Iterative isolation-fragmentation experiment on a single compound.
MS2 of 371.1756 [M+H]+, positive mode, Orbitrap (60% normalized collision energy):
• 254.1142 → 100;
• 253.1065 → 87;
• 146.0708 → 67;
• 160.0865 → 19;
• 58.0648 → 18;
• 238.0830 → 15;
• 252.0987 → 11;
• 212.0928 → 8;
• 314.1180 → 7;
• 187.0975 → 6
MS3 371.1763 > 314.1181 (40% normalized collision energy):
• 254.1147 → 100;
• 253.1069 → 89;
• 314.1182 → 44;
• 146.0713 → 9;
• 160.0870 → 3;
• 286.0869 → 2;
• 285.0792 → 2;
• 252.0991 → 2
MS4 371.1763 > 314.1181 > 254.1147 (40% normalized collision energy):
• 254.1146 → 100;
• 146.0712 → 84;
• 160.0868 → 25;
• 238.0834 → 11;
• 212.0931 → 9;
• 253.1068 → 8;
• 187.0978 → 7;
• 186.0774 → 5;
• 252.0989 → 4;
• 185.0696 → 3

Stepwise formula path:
C17H23N8S+ -(C3H7N)-> C14H16N7S+ -(C2H4S)-> C12H12N7+
What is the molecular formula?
C17H22N8S
Structural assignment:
CCSc1nc2ncc(-c3ccnc(N4CCN(C)CC4)n3)c(C)n2n1
